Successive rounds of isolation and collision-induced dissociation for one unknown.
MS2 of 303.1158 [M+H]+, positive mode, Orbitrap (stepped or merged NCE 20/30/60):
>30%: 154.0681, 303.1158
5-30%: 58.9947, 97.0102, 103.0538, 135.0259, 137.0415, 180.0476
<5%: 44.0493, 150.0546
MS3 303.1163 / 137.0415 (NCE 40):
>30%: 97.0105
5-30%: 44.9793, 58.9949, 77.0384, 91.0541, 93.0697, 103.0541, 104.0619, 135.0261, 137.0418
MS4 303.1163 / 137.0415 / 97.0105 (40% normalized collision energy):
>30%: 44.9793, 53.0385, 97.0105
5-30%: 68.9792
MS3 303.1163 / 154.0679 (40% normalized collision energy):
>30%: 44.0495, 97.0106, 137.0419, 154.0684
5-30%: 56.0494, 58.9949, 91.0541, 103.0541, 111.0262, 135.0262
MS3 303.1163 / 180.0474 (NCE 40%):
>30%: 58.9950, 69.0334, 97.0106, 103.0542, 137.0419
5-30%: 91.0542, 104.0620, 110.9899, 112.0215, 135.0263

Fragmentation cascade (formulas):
C16H19N2O2S+, minus C8H10N2O2 gives C8H9S+, minus C3H4 gives C5H5S+
C16H19N2O2S+, minus C8H7NO2 gives C8H12NS+
C16H19N2O2S+, minus C7H9NO gives C9H10NOS+
Molecular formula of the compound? C16H18N2O2S. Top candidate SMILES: COc1cccc(NC(=O)N2CCC(c3cccs3)C2)c1.
